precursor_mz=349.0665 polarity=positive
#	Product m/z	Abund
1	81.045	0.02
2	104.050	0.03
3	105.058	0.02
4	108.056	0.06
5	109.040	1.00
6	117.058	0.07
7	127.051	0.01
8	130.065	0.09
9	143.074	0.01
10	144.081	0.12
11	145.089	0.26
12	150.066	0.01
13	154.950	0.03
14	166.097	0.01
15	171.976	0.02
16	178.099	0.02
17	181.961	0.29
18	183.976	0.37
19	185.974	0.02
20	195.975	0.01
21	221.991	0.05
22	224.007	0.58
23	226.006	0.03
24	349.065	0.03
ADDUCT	[M+H]+
FORMULA	C15H17BrN4O
RDBE	9
SMILES	Cn1cnc(C(=O)NC2CCN(c3ccccc3Br)C2)c1
INSTRUMENT	Bruker timsTOF Pro 2
COLLISION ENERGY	40 eV
CCS	169.3
